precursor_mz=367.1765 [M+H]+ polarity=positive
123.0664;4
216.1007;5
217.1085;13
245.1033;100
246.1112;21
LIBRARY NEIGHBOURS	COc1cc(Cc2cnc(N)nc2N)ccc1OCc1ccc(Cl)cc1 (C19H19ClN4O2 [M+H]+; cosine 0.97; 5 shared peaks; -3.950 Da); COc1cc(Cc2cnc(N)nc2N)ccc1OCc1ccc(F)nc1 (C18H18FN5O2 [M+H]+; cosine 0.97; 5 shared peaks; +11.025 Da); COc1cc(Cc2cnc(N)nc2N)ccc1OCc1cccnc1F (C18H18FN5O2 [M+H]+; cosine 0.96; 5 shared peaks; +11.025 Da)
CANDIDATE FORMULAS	C20H22N4O3 (+0.1 ppm), C12H23F5N4O3 (+0.5 ppm), C15H22F4N4O2 (+3.6 ppm), C15H31ClN4S2 (+3.7 ppm), C10H23FN10O2S (-4.9 ppm); 34 CHNOPSFCl formulas within 5 ppm
FORMULA	C20H22N4O3
FRAGMENTS	245.1033 C12H13N4O2+; 217.1085 C11H13N4O+; 123.0664 C5H7N4+
SMILES	Nc1ncc(Cc2ccc(OCc3ccc(OC)cc3)c(OC)c2)c(N)n1
INSTRUMENT	Orbitrap ID-X
COLLISION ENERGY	NCE 45%
